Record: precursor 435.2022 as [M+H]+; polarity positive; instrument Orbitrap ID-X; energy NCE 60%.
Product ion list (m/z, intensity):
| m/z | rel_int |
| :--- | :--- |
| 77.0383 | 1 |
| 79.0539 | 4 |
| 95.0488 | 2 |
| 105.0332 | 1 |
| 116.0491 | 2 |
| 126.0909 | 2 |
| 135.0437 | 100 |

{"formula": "C24H26N4O4", "smiles": "c1(-c2ccccc2C)noc(CC2CCCN(C(=O)NCc3ccc4c(c3)OCO4)C2)n1"}
